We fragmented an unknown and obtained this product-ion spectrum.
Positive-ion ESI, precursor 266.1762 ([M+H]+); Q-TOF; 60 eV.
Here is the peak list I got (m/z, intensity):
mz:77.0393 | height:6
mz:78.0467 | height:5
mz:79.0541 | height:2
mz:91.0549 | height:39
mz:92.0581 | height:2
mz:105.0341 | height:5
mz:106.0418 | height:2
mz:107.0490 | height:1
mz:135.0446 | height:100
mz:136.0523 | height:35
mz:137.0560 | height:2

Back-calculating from [M+H]+, 266.1762 - 1.0073 yields a neutral mass of 265.1689 Da.
There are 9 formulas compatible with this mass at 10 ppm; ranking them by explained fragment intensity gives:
C15H23NO3 +4.3 ppm, 98%
C10H24ClN5O +7.5 ppm, 68%
C8H23N7OS +1.7 ppm, 50%
C13H20FN5 -5.1 ppm, 26%
Formula C15H23NO3 matches the most product ion signal (+4.3 ppm, 5 rings plus double bonds).
Diagnostic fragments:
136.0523 C8H8O2+, loss of C7H16NO
135.0446 C8H7O2+, loss of C7H17NO
105.0341 C7H5O+, loss of C8H19NO2
91.0549 C7H7+, loss of C8H17NO3; benzyl/tropylium
78.0467 C6H6+, loss of C9H18NO3
77.0393 C6H5+, loss of C9H19NO3; phenyl
Suggested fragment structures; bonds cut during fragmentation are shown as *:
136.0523 *c1cccc(OC)c1OC
135.0446 *c1cccc(OC)c1OC
In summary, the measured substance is COc1cccc(CNC2CCC(O)CC2)c1OC, of composition C15H23NO3.
